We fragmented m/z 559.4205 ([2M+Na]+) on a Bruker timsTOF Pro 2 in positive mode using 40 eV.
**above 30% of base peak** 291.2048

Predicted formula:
C15H28N2O2
Assign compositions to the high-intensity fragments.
291.2048 C15H28N2NaO2+
